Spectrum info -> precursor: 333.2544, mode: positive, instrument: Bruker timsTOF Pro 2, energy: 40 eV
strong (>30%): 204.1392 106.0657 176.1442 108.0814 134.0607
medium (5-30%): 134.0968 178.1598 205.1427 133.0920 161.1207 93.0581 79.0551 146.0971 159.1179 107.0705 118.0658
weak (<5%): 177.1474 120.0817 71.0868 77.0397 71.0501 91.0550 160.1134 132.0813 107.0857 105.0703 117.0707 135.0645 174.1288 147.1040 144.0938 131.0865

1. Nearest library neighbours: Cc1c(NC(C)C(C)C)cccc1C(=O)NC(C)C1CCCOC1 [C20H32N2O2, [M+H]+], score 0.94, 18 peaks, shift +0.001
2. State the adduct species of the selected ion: [M+H]+
3. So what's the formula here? C20H32N2O2
4. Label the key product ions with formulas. 204.1392 C13H18NO+; 178.1598 C12H20N+; 176.1442 C12H18N+; 161.1207 C11H15N+; 134.0968 C9H12N+; 134.0607 C8H8NO+; 108.0814 C7H10N+; 106.0657 C7H8N+
5. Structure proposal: Cc1c(NC(C)C(C)C)cccc1C(=O)NC1CC(OC(C)C)C1
6. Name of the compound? 2-methyl-3-[(3-methylbutan-2-yl)amino]-N-[3-(propan-2-yloxy)cyclobutyl]benzamide
